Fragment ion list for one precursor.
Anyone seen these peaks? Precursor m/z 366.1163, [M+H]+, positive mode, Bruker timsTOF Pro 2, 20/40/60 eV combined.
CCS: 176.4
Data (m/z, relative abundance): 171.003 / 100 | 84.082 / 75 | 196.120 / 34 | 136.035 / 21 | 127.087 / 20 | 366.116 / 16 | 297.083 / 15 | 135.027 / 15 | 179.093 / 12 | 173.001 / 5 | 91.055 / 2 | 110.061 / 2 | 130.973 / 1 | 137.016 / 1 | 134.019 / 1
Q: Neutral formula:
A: C16H20ClN5OS
Q: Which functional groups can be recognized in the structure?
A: urea; piperidine; thiophene; aryl chloride
Q: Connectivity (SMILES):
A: O=C(NC1CCCc2sc(Cl)cc21)N1CCCC(n2cncn2)C1
